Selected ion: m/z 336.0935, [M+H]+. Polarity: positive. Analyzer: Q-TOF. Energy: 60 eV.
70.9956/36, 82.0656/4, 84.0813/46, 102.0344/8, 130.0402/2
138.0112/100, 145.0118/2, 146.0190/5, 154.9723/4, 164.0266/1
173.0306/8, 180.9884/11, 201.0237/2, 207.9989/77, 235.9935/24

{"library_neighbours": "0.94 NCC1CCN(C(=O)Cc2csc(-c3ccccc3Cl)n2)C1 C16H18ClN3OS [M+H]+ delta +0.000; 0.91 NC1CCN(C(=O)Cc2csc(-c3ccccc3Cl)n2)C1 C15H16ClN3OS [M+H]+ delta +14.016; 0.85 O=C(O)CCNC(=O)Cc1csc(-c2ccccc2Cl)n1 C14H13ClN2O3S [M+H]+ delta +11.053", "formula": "C16H18ClN3OS", "fragments": "235.9935 C11H7ClNOS+; 207.9989 C10H7ClNS+; 173.0306 C10H7NS+; 84.0813 C5H10N+; 82.0656 C5H8N+", "groups": "amide; primary amine; benzene ring; pyrrolidine; thiazole; aryl chloride", "smiles": "NCC1CCCN1C(=O)Cc1csc(-c2ccccc2Cl)n1"}
